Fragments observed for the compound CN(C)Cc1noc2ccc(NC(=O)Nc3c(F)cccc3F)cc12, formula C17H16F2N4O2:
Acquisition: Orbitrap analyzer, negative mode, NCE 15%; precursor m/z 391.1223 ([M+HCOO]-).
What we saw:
128.0320: 0.55
132.0332: 0.21
190.0988: 0.07
325.1106: 0.13
345.1168: 1.00
